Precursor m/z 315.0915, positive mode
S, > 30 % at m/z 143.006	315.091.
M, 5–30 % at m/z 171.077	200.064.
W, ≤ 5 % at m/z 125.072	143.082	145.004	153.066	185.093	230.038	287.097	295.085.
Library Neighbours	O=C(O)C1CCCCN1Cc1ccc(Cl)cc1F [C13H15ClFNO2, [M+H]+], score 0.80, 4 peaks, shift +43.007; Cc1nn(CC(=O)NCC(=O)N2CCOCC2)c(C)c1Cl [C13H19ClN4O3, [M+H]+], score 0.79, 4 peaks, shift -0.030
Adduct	[M+H]+
Neutral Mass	314.0833
Formula	C14H16ClFN2O3
Fragments	295.085 C14H16ClN2O3+; 200.064 C10H12ClFN+; 171.077 C7H11N2O3+; 143.006 C7H5ClF+
Smiles	Fc1ccc(CN(C)C2CCN(CC(=O)O)C2=O)c(Cl)c1
Instrument	Bruker timsTOF Pro 2
Collision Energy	20 eV
Ccs	167.3
